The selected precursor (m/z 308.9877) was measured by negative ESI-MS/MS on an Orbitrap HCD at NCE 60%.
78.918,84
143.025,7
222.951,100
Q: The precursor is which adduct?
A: [M-H]-
Q: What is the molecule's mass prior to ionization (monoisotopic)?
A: 309.9953
Q: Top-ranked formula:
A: C12H11BrN2O3
Q: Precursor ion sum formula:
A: C12H10BrN2O3-
Q: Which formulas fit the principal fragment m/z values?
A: 222.951 C8H4BrN2O-; 143.025 C8H3N2O-; 78.918 Br-
Q: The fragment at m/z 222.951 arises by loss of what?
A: C4H6O2
Q: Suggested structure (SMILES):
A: CC(Cn1cnc2ccc(Br)cc2c1=O)C(=O)O
Q: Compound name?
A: 3-(6-Bromo-4-oxoquinazolin-3(4H)-yl)-2-methylpropanoic acid
